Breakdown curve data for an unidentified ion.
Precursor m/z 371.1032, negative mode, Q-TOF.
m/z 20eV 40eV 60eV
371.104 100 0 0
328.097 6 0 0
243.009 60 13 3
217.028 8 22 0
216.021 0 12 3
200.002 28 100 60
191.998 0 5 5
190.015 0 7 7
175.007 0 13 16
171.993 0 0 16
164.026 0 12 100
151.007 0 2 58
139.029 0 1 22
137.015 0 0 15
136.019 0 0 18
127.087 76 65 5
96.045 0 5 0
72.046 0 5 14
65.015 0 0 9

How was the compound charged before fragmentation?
[M-H]-
Propose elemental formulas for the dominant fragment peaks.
243.009 C11H4ClN4O-; 217.028 C10H6ClN4-; 200.002 C10H3ClN3-; 175.007 C9H4ClN2-; 139.029 C9H3N2-; 137.015 C9HN2-; 127.087 C6H11N2O-; 72.046 C3H6NO-
Neutral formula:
C17H17ClN6O2
What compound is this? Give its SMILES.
CN(C(=O)Nc1ccn(-c2ccc(Cl)cc2C#N)n1)C1CC(C(N)=O)C1
